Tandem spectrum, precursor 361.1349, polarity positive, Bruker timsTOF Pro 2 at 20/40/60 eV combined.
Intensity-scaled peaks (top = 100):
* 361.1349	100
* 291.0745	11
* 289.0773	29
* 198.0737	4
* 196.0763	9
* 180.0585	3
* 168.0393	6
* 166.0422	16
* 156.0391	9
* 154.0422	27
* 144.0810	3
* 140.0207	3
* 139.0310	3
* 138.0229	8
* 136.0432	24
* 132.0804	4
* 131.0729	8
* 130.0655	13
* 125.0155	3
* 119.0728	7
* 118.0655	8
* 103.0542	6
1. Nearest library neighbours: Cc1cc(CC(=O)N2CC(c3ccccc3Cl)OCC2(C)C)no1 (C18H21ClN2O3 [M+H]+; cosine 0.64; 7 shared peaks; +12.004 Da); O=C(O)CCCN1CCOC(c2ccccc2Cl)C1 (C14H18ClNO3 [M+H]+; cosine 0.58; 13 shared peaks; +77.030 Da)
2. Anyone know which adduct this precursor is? [M+H]+
3. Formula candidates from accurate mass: C16H25ClN2O3S (+0.5 ppm), C24H21ClO (-1.3 ppm), C15H27Cl2FO4 (+1.6 ppm), C12H26FN2O5PS (-2.2 ppm); 96 CHNOPSFCl formulas within 10 ppm
4. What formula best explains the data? C16H25ClN2O3S
5. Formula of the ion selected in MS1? C16H26ClN2O3S+
6. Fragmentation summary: 289.0773 C12H18ClN2O2S+, 166.0422 C9H9ClN+, 154.0422 C8H9ClN+, 136.0432 C4H10NO2S+, 130.0655 C9H8N+
7. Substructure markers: 125.0155 = chlorobenzyl
8. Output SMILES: CCS(=O)(=O)NCCN1CC(c2ccccc2Cl)OCC1(C)C
